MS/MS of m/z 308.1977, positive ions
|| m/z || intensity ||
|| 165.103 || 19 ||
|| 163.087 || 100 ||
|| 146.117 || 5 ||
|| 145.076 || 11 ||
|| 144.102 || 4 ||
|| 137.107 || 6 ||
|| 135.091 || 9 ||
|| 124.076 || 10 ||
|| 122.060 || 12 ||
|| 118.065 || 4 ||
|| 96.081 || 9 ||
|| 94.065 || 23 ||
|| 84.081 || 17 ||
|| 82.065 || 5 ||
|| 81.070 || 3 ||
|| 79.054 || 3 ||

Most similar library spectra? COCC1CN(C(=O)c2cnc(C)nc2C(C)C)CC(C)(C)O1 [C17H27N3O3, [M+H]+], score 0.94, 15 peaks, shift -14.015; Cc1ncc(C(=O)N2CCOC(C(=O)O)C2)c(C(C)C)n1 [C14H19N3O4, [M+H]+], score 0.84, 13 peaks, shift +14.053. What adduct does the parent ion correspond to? [M+H]+. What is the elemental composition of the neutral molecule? C16H25N3O3. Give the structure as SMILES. Cc1ncc(C(=O)N2CCCC(OCCO)C2)c(C(C)C)n1. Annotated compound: 2-({1-[2-methyl-4-(propan-2-yl)pyrimidine-5-carbonyl]piperidin-3-yl}oxy)ethan-1-ol. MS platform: Bruker timsTOF Pro 2. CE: 40 eV. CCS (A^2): 173.8.
